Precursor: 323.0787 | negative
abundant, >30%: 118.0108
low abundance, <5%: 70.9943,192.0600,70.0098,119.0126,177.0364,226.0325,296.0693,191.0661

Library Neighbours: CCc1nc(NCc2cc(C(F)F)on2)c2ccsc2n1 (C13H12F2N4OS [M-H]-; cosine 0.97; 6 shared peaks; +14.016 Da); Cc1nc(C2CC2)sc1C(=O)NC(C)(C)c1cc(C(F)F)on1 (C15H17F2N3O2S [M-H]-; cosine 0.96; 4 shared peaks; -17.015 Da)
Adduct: [M-H]-
Formula: C14H14F2N4OS
Rdbe: 9
Smiles: CCc1cc2c(NCc3cc(C(F)F)on3)nc(C)nc2s1
Instrument: Bruker timsTOF Pro 2
Collision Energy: 40 eV
Ccs: 176.0
